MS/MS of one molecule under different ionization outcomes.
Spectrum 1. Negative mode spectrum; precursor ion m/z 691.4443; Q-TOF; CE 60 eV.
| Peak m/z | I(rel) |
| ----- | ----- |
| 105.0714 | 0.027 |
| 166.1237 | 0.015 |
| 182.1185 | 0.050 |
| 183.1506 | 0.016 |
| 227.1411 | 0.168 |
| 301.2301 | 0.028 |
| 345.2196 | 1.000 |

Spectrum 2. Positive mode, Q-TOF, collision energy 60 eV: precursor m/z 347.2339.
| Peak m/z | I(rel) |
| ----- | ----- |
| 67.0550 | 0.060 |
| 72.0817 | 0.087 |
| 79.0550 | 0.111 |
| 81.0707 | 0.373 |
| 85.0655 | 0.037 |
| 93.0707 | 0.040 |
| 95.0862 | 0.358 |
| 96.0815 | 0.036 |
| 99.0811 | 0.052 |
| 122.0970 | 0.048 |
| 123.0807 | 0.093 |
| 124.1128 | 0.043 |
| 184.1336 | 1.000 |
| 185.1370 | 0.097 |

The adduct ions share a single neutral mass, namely 346.2258 from 691.4443 as [2M-H]-; 346.2266 from 347.2339 as [M+H]+.
Proposed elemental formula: C20H30N2O3. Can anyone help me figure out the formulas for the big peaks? from the [M+H]+ precursor, 184.1336 C10H18NO2+, 123.0807 C8H11O+, 95.0862 C7H11+, 81.0707 C6H9+, 79.0550 C6H7+. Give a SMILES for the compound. Cc1ccccc1CCNC(=O)C(C)N1CCCC(CCC(=O)O)C1. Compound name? 3-[1-(1-{[2-(2-methylphenyl)ethyl]carbamoyl}ethyl)piperidin-3-yl]propanoic acid.
